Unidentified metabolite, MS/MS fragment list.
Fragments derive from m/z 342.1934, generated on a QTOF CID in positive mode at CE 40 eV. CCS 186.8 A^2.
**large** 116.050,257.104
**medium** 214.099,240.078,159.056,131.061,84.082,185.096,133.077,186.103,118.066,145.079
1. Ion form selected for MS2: [M+H]+
2. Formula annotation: C18H23N5O2
3. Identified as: [1-(3-{3-[(piperidin-1-yl)methyl]phenyl}-1,2,4-oxadiazol-5-yl)cyclopropyl]urea
4. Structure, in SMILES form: NC(=O)NC1(c2nc(-c3cccc(CN4CCCCC4)c3)no2)CC1
